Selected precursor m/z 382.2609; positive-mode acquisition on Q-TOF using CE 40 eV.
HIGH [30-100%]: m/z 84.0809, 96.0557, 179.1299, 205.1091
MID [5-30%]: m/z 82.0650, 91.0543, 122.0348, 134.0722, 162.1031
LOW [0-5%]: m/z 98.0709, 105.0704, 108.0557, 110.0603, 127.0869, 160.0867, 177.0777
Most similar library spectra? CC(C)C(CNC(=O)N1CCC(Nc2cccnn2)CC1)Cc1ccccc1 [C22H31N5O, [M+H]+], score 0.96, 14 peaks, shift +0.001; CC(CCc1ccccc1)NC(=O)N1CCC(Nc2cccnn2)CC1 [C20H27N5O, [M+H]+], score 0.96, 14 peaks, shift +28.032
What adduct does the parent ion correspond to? [M+H]+
Assigned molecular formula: C22H31N5O
List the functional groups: urea, benzene ring, piperidine
SMILES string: CCCC(CCc1ccccc1)NC(=O)N1CCC(Nc2cccnn2)CC1
